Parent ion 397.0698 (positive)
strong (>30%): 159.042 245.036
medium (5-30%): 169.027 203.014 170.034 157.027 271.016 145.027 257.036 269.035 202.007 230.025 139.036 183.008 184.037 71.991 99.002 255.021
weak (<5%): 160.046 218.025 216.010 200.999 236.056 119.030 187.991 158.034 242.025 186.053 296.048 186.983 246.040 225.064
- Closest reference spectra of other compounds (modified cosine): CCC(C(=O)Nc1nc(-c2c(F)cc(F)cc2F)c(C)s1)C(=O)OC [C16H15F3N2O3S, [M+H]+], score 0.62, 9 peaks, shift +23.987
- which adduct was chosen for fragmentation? [M+H]+
- Exact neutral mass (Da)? 396.0616
- Suggest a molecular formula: C15H11F3N6O2S
- Which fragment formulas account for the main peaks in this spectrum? 271.016 C11H6F3N2OS+; 245.036 C10H8F3N2S+; 230.025 C10H7F3NS+
- Deduced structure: Cc1sc(NC(=O)c2cn(CC(N)=O)nn2)nc1-c1c(F)cc(F)cc1F
- Best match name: 1-(carbamoylmethyl)-N-[5-methyl-4-(2,4,6-trifluorophenyl)-1,3-thiazol-2-yl]-1H-1,2,3-triazole-4-carboxamide
- Instrument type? Bruker timsTOF Pro 2
- CE: 60 eV
- Collision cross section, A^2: 191.7
